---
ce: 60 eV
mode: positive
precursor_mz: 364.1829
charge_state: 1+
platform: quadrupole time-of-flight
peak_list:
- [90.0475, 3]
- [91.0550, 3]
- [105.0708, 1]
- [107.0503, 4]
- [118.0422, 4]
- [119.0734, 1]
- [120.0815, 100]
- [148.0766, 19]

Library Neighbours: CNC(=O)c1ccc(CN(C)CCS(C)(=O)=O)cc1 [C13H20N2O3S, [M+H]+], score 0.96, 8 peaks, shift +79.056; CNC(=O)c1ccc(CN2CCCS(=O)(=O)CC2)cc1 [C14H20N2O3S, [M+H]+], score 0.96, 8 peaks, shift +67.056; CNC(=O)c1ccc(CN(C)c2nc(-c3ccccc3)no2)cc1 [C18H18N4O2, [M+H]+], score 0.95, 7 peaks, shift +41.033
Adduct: [M+H]+
Neutral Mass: 363.1747
Formula: C22H22FN3O
Fragments: 148.0766 C9H10NO+, 107.0503 C7H7O+
Rdbe: 13
Smiles: CNC(=O)c1ccc(CN2CC=C(c3c[nH]c4cc(F)ccc34)CC2)cc1
